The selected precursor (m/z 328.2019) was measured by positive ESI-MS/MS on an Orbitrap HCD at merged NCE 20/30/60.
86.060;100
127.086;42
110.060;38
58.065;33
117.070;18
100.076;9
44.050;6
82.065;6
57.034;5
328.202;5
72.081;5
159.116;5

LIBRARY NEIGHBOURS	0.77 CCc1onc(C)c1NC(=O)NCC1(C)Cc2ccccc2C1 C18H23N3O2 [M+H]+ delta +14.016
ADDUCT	[M+H]+
FORMULA	C19H25N3O2
FRAGMENTS	127.086 C6H11N2O+; 117.070 C9H9+; 110.060 C6H8NO+; 86.060 C4H8NO+; 58.065 C3H8N+
SMILES	C1Cc2ccccc2CCC1CNC(=O)Nc1c(C)noc1CC
